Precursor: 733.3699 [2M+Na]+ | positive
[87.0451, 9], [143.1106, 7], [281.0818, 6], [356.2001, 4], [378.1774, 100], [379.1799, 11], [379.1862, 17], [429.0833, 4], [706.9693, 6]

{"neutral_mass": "355.1896", "formula": "C20H25N3O3", "precursor_ion": "C40H50N6NaO6+", "rdbe": "10", "smiles": "COc1ccc2c(c1)C(C(=O)N1CCOCC1c1c(C)n[nH]c1C)CC2", "instrument": "Bruker timsTOF Pro 2", "collision_energy": "20/40/60 eV combined", "ccs": "250.8"}
